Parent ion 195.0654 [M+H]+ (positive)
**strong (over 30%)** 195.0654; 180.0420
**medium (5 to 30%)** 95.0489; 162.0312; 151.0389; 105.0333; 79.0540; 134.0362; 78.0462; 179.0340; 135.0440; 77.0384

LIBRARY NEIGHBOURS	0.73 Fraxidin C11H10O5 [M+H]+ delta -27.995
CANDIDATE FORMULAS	C10H10O4 (+1.1 ppm), C8H12F2OS (+2.2 ppm), C7H11FO5 (-4.8 ppm)
FORMULA	C10H10O4
FRAGMENTS	180.0420 C9H8O4+; 162.0312 C9H6O3+; 95.0489 C6H7O+
CLASS	Isocoumarans / Isobenzofuranones
SMILES	COc1ccc2c(c1OC)C(=O)OC2
NAME	Meconin
INSTRUMENT	Orbitrap ID-X
COLLISION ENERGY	NCE 20/30/60 merged
